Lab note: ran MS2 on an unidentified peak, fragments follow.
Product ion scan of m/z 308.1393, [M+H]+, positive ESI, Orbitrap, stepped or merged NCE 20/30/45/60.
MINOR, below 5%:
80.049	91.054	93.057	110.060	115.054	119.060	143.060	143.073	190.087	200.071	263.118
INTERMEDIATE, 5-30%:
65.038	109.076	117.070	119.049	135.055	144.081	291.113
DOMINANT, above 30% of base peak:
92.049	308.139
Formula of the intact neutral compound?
C18H17N3O2
Putative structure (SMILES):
c1(C)ccc(-c2cc(CC(=O)NCc3cccnc3)no2)cc1
